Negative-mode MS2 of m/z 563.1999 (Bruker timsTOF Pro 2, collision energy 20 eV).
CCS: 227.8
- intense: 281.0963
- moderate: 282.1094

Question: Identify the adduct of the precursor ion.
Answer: [2M-H]-
Question: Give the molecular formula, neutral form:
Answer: C13H18N2O3S
Question: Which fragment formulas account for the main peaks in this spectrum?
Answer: 281.0963 C13H17N2O3S-
